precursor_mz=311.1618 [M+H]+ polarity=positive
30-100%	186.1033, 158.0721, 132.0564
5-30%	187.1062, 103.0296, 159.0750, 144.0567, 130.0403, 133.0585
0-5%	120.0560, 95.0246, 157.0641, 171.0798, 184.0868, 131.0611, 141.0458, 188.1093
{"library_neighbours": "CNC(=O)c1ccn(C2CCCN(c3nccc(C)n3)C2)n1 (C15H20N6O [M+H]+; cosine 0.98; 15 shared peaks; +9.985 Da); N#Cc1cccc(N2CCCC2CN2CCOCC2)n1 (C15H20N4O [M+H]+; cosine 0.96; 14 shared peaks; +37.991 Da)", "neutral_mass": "310.1542", "candidate_formulas": "C16H18N6O (+1.0 ppm), C13H27FN2OS2 (-1.2 ppm), C21H20F2 (+3.9 ppm); 31 CHNOPSFCl formulas within 10 ppm", "formula": "C16H18N6O", "fragments": "186.1033 C11H12N3+; 158.0721 C9H8N3+; 144.0567 C8H6N3+; 132.0564 C7H6N3+; 130.0403 C7H4N3+; 120.0560 C6H6N3+; 103.0296 C6H3N2+; 95.0246 C4H3N2O+", "smiles": "c1cc(N2CCCC(n3ccc(C(=O)NC)n3)C2)ncc1C#N", "instrument": "Bruker timsTOF Pro 2", "collision_energy": "40 eV", "ccs": "172.3"}
